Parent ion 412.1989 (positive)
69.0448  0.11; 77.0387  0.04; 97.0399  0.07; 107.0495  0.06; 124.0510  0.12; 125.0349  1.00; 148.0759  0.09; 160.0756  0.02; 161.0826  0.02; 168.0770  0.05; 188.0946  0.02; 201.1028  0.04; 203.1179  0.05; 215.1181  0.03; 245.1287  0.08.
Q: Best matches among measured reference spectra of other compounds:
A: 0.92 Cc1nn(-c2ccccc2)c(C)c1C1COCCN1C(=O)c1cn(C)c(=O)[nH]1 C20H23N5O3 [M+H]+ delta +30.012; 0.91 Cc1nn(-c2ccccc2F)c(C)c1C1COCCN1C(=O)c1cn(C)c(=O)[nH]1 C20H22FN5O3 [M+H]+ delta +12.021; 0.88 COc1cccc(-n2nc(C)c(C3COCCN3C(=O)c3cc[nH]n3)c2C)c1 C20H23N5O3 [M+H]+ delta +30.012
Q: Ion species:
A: [M+H]+
Q: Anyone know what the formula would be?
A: C21H25N5O4
Q: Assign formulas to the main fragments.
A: 245.1287 C14H17N2O2+, 168.0770 C7H10N3O2+, 148.0759 C9H10NO+, 125.0349 C5H5N2O2+, 124.0510 C5H6N3O+, 107.0495 C7H7O+, 97.0399 C4H5N2O+, 69.0448 C3H5N2+
Q: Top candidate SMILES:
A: COc1cccc(-n2nc(C)c(C3COCCN3C(=O)c3cn(C)c(=O)[nH]3)c2C)c1
Q: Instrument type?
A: Bruker timsTOF Pro 2
Q: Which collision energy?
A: 60 eV
Q: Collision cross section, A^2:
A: 206.9
